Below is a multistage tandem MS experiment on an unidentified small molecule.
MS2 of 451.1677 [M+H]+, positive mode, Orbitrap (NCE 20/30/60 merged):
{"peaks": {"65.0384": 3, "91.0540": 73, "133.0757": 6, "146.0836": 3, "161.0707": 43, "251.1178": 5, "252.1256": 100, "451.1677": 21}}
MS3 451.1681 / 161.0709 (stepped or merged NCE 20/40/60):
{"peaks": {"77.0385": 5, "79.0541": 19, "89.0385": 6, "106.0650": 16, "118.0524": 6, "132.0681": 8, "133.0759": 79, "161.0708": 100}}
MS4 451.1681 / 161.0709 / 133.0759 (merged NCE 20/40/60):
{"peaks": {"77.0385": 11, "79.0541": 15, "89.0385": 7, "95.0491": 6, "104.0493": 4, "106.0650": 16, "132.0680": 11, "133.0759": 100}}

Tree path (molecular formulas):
C25H27N2O4S+, minus C16H18O3S gives C9H9N2O+, minus CO gives C8H9N2+
- From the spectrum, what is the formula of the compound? C25H26N2O4S
- Proposed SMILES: CCOc1ccc(C)cc1S(=O)(=O)Nc1ccc2c(c1)CCC(=O)N2Cc1ccccc1
